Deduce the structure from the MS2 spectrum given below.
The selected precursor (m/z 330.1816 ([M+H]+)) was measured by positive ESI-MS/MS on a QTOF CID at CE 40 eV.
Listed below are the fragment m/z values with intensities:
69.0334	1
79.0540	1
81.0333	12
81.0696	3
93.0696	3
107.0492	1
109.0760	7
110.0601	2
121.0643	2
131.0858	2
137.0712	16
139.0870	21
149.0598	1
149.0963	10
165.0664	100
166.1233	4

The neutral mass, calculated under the [M+H]+ assumption, is 330.1816 - 1.0073 = 329.1743 Da.
Accurate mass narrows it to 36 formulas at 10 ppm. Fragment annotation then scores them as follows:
C18H23N3O3 +1.2 ppm, 96%
C15H24FN3O4 -2.3 ppm, 97%
C12H24N7O2P +4.3 ppm, 97%
Fragment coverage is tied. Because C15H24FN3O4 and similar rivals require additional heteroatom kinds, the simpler C18H23N3O3 is chosen (+1.2 ppm; RDBE 9).
Reading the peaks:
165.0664 C8H9N2O2+, loss of C10H15NO
149.0963 C10H13O+, loss of C8H11N3O2
139.0870 C7H11N2O+, loss of C11H13NO2
137.0712 C7H9N2O+, loss of C11H15NO2
81.0333 C5H5O+, loss of C13H19N3O2
Substructures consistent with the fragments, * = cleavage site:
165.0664 *C(=O)Nc1c(C)ccn(C)c1=O
149.0963 *CCC(C)CC(*)c1ccco1
139.0870 *Nc1c(C)ccn(C)c1=O
137.0712 *Nc1c(C)ccn(C)c1=O
Conclusion: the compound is Cc1ccn(C)c(=O)c1NC(=O)N1CCC(C)CC1c1ccco1, formula C18H23N3O3.
